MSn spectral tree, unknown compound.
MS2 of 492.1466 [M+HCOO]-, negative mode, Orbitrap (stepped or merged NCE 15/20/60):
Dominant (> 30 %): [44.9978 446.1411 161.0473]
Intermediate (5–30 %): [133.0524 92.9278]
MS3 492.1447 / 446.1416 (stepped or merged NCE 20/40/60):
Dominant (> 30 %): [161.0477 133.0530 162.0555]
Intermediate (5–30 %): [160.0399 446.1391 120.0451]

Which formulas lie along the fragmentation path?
C24H28Cl2N3O4-, minus CH2O2 gives C23H26Cl2N3O2-
1. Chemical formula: C23H27Cl2N3O2
2. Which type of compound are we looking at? Organoheterocyclic compounds > Diazinanes > Piperazines
3. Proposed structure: O=C1CCc2ccc(OCCCCN3CCN(c4cccc(Cl)c4Cl)CC3)cc2N1
4. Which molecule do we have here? Aripiprazole
